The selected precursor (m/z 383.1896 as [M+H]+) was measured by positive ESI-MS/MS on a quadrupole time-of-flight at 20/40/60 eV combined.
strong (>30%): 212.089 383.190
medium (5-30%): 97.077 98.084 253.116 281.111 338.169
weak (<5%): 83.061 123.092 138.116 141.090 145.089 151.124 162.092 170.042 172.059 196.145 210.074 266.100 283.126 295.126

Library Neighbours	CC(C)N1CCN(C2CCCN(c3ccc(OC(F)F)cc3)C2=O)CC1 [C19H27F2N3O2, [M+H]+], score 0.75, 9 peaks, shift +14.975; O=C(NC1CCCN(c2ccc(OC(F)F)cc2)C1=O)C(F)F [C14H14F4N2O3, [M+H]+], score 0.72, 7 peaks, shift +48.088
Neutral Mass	382.1816
Formula	C18H24F2N4O3
Precursor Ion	C18H25F2N4O3+
Fragments	338.169 C17H22F2N3O2+, 281.111 C14H15F2N2O2+, 253.116 C13H15F2N2O+, 212.089 C11H12F2NO+, 170.042 C8H6F2NO+, 138.116 C8H14N2+, 98.084 C5H10N2+, 97.077 C5H9N2+
Name	2-(4-{1-[4-(difluoromethoxy)phenyl]-2-oxopiperidin-3-yl}piperazin-1-yl)acetamide
Smiles	NC(=O)CN1CCN(C2CCCN(c3ccc(OC(F)F)cc3)C2=O)CC1
